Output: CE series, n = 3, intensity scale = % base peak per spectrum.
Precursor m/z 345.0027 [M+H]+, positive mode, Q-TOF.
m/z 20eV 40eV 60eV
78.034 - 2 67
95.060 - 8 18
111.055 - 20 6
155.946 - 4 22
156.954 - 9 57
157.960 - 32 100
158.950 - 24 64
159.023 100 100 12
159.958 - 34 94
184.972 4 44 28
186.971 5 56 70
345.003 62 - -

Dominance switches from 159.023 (C5H7N2O2S+) to 157.960 (C5H5BrN+) across the collision energy range.
Question: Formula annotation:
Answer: C11H13BrN4O2S
Question: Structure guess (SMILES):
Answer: CCn1cc(S(=O)(=O)N(C)c2cc(Br)ccn2)cn1
